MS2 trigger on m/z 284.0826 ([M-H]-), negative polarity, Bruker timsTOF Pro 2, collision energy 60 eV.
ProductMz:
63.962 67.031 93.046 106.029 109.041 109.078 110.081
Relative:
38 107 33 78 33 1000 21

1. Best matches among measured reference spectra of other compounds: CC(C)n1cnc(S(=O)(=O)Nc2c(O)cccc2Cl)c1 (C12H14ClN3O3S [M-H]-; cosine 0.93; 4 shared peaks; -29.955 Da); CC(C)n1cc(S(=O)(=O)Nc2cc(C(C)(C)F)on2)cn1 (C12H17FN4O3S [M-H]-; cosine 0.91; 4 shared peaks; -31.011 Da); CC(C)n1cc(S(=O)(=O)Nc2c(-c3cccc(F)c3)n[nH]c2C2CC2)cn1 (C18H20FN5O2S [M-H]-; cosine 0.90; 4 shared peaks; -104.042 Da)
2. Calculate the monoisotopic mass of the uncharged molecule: 285.0896
3. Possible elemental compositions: C10H15N5O3S (+1.1 ppm), C11H8FN9 (+4.2 ppm), C9H20ClN3O3S (-5.3 ppm), C12H16ClN3O3 (+6.5 ppm), C17H16ClNO (-7.6 ppm); 32 CHNOPSFCl formulas within 10 ppm
4. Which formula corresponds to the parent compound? C10H15N5O3S
5. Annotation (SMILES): CCc1nc(NS(=O)(=O)c2cn(C(C)C)cn2)no1
